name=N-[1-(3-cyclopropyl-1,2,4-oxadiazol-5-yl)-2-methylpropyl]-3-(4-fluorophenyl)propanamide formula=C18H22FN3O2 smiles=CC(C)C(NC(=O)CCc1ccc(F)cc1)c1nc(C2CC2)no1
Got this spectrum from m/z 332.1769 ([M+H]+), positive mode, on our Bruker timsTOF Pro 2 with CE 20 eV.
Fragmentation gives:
**abundant [over 30%]** 182.130; 72.081 [C4H10N+]; 123.061 [C8H8F+]; 332.177 [C18H23FN3O2+]
**less abundant [5 to 30%]** 165.103; 109.045 [C7H6F+]; 222.129 [C13H17FNO+]; 151.056 [C9H8FO+]
**low abundance [up to 5%]** 111.056 [C5H7N2O+]
Ion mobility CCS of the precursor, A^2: 174.2
